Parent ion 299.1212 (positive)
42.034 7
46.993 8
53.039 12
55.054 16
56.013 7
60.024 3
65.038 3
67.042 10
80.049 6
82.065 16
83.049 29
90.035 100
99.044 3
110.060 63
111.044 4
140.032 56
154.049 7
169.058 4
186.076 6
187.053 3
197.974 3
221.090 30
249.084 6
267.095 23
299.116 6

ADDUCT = [M+H]+
FORMULA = C11H17F3N2O4
SMILES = COC1(C(=O)O)CCN(C(=O)N(C)CC(F)(F)F)CC1
INSTRUMENT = Orbitrap ID-X, MSn scans merged into one pseudo-MS2
COLLISION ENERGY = NCE 20/30/40/60 merged
